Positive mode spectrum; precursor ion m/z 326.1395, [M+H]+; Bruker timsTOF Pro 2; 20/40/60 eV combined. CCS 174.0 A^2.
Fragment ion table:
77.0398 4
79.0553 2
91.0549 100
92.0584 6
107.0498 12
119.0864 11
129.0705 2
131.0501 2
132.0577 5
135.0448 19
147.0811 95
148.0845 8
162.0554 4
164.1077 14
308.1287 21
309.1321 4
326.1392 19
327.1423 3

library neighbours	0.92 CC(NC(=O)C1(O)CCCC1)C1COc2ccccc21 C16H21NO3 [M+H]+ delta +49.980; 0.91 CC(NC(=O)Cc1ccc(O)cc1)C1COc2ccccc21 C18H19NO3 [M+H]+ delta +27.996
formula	C19H19NO4
neutral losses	H2O (water) to 308.1287
smiles	CC(NC(=O)Cc1cccc(C(=O)O)c1)C1COc2ccccc21
